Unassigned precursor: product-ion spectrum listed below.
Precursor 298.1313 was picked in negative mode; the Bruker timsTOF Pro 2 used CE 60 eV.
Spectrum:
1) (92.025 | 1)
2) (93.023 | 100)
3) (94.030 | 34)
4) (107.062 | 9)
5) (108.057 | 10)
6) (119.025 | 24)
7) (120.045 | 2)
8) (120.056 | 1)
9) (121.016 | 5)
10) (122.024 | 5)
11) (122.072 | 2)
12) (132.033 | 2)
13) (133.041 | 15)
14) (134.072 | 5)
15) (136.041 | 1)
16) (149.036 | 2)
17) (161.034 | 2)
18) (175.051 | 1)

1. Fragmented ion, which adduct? [M-H]-
2. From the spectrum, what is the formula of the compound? C15H17N5O2
3. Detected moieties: amide; aniline nitrogen; pyridine; piperazine; pyrimidine
4. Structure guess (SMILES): Cc1ccnc(N2CCN(C(=O)c3ccc(=O)[nH]c3)CC2)n1
